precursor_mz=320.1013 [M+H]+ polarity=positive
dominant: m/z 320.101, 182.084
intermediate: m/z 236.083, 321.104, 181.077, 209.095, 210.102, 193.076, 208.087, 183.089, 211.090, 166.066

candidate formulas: C12H24Cl2FNOS (+0.2 ppm), C11H18N3O6P (+2.2 ppm), C16H12F3N3O (+2.4 ppm), C8H22N3O6PS (-8.4 ppm); 61 CHNOPSFCl formulas within 10 ppm
formula: C16H12F3N3O
fragments: 236.083 C14H10N3O+, 210.102 C13H12N3+, 208.087 C13H10N3+, 193.076 C13H9N2+
groups: amide, benzene ring, pyrazole, trifluoromethyl
smiles: O=C(CC(F)(F)F)Nc1ccc(-n2ncc3ccccc32)cc1
instrument: Bruker timsTOF Pro 2
collision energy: stepped 20/40/60 eV
ccs: 173.6
